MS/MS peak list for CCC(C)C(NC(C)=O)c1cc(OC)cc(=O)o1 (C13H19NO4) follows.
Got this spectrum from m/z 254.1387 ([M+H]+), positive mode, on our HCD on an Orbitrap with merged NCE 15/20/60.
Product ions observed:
strong (>30%): 212.1285
medium (5-30%): 69.0332 125.0234 127.0388 151.1120 156.0657 195.1020 198.0763
